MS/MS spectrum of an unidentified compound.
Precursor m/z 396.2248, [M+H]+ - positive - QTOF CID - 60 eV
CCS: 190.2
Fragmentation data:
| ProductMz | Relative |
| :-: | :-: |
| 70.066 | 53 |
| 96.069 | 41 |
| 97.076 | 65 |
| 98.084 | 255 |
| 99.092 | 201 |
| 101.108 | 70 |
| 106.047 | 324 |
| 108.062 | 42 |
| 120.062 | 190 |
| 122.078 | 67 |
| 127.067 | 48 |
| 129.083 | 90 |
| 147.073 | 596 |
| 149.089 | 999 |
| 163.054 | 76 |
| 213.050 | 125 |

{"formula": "C16H31F2N5O2S", "smiles": "CN1CCN(C2CCN(S(=O)(=O)N3CCN(CC(F)F)CC3)CC2)CC1", "name": "1-(1-{[4-(2,2-difluoroethyl)piperazin-1-yl]sulfonyl}piperidin-4-yl)-4-methylpiperazine"}
